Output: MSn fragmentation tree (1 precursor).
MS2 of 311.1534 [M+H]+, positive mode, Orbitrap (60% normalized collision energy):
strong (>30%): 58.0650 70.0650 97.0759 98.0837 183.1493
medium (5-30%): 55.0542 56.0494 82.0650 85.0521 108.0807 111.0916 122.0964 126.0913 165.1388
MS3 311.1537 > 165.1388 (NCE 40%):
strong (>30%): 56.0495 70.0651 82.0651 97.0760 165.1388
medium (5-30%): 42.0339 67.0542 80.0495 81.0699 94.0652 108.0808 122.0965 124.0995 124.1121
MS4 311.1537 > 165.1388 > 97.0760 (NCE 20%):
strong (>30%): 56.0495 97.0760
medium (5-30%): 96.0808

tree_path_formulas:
C14H23N4O2S+ -(C4H6N2O2S)-> C10H17N2+ -(C5H8)-> C5H9N2+
Formula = C14H22N4O2S
Smiles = O=C(CN1CCN(CC(O)C2CC2)CC1)Nc1nccs1
